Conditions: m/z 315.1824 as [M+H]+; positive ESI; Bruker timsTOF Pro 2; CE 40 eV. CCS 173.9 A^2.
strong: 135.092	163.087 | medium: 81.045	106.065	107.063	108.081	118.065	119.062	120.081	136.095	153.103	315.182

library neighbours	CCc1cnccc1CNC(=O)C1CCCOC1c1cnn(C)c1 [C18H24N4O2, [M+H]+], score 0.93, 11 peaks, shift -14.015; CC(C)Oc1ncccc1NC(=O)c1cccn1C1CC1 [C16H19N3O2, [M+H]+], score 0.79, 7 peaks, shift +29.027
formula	C17H22N4O2
smiles	CCc1cnccc1CNC(=O)C1CCCOC1c1cn[nH]c1
